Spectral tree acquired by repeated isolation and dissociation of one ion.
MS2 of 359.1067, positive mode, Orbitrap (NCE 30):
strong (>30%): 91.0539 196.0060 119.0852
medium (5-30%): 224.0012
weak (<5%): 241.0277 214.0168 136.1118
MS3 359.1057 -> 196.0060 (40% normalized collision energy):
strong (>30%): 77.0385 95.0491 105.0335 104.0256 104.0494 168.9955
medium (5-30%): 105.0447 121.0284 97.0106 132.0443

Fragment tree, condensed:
C18H19N2O4S+ -(C10H13NO)-> C8H6NO3S+
Ionization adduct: [M+H]+
Write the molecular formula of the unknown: C18H18N2O4S
SMILES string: CC(Cc1ccccc1)NC(=O)CN1C(=O)c2ccccc2S1(=O)=O
